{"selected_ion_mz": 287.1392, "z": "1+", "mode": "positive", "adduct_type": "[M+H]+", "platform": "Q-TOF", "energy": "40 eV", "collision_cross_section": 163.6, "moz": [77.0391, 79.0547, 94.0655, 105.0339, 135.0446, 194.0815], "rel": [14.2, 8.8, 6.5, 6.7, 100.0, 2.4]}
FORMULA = C16H18N2O3
SMILES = OCCN(Cc1cccnc1)Cc1cccc2c1OCO2
